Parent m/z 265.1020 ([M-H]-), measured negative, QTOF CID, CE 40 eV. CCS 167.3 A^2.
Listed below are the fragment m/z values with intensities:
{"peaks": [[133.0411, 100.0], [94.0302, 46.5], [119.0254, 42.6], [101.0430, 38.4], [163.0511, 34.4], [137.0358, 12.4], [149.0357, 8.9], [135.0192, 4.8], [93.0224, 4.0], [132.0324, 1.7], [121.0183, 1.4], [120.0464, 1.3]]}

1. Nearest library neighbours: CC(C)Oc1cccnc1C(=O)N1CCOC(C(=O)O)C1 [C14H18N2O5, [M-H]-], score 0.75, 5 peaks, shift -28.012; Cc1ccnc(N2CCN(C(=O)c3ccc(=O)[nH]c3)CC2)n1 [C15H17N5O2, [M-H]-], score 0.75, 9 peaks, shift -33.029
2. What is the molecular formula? C13H18N2O2S
3. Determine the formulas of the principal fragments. 163.0511 C8H7N2O2-, 133.0411 C7H5N2O-, 119.0254 C6H3N2O-, 101.0430 C5H9S-, 94.0302 C5H4NO-
4. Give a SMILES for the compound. O=C(NCCSC1CCCC1)c1ccc(O)nc1
